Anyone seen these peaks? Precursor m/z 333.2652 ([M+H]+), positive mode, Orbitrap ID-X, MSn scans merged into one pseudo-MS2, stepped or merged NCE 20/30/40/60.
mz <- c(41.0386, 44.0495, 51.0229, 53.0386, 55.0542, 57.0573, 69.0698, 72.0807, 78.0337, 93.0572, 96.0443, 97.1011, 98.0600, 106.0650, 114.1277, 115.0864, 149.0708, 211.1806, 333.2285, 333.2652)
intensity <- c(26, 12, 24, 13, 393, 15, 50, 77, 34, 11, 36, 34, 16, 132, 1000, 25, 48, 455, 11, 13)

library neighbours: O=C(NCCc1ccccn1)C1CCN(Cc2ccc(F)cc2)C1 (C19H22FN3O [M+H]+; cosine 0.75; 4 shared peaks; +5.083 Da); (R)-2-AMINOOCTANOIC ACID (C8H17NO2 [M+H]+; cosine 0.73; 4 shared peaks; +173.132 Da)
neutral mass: 332.2576
formula: C19H32N4O
fragments: 211.1806 C12H23N2O+; 114.1277 C7H16N+; 55.0542 C4H7+
rdbe: 6
groups: tertiary amine, urea, pyridine, piperidine
smiles: CC1CC(C)CN(C(C)(C)CNC(=O)NCCc2ccccn2)C1
